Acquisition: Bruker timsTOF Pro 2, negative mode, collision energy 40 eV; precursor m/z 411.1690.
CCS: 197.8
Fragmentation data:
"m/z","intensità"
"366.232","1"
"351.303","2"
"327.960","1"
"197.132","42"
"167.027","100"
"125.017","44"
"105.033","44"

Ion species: [M+HCOO]-
What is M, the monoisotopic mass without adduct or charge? 366.1710
Possible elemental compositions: C19H27ClN2O3 (-0.6 ppm), C10H26N10OS2 (-6.7 ppm), C12H21F3N8O2 (-8.6 ppm), C16H31ClN2O3S (-9.8 ppm); 62 CHNOPSFCl formulas within 10 ppm
Proposed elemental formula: C19H27ClN2O3
Top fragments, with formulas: 167.027 C9H8ClO-; 125.017 C7H6Cl-; 105.033 C7H5O-
Which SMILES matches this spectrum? CC1C(c2cccc(Cl)c2)OCCN1C(=O)NCCC1CCCOC1
